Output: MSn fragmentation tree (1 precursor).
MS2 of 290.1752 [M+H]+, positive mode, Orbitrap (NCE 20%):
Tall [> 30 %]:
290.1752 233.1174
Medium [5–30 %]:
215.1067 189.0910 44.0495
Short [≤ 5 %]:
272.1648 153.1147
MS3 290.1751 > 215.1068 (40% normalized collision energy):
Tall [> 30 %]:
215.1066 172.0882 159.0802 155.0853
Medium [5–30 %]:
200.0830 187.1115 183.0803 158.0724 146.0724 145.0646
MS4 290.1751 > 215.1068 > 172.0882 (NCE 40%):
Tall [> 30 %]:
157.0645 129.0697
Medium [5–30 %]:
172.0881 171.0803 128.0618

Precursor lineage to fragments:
C17H24NO3+ -(C3H9NO)-> C14H15O2+ -(C2H3O)-> C12H12O+
1. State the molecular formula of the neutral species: C17H23NO3
2. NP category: Alkaloids > Tyrosine alkaloids > Amarylidaceae alkaloids
3. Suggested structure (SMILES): COc1ccc2c3c1OC1CC(O)CCC31CCN(C)C2
4. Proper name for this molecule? Lycoramine
